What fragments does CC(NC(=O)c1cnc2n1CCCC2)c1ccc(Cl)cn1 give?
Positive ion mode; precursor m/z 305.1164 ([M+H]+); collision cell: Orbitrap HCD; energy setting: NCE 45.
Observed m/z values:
81.0444 | 6 = C4H5N2+ / 82.0522 | 2 = C4H6N2+ / 122.0836 | 3 = C7H10N2+ / 123.0914 | 55 = C7H11N2+ / 140.0260 | 19 = C7H7ClN+ / 148.0867 | 2 = C8H10N3+ / 149.0708 | 100 = C8H9N2O+ / 166.0975 | 28 = C8H12N3O+ / 167.0815 | 13 / 192.1133 | 7 = C10H14N3O+ / 305.1174 | 5
